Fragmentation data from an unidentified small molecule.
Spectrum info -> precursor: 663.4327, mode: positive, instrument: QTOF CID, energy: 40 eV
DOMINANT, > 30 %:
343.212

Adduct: [2M+Na]+
Neutral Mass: 320.2212
Formula: C17H28N4O2
Rdbe: 6
Groups: amide; pyrazole
Smiles: CCC(CC)C(=O)NC1CCCc2cn(CC(=O)N(C)C)nc21
